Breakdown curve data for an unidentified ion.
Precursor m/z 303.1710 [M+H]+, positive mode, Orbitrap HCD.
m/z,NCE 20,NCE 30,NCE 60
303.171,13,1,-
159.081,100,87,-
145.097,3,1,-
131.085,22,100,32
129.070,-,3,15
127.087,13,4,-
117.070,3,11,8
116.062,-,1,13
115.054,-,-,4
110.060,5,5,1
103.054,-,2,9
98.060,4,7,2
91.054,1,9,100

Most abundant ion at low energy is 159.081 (C11H11O+); at high energy it is 91.054 (C7H7+).
1. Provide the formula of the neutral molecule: C17H22N2O3
2. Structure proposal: NC(=O)C1(O)CCN(C(=O)C2(Cc3ccccc3)CC2)CC1
